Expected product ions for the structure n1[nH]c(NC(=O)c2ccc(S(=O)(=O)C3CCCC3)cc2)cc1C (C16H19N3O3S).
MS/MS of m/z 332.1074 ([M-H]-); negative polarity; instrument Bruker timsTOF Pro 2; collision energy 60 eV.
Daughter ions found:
76.032 5 C6H4-
122.036 100 C5H4N3O-
139.994 4
184.052 5 C10H6N3O-
199.075 18
